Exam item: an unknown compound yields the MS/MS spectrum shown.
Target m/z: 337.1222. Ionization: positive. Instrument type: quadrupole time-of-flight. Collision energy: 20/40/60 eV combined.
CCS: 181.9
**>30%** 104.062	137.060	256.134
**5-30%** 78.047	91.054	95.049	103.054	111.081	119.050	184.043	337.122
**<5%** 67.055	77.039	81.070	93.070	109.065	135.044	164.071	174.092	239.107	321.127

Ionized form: [M+H]+
What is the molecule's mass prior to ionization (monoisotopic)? 336.1144
Note: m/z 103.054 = C8H7+
Neutral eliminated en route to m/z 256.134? H3NO2S
Do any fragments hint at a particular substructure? 91.054 = benzyl/tropylium
Based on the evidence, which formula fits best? C16H20N2O4S
Note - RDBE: 8
Q: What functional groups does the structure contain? amide; sulfonamide; benzene ring; furan
Write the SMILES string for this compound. Cc1oc(C)c(C(=O)NCc2ccc(CS(N)(=O)=O)cc2)c1C
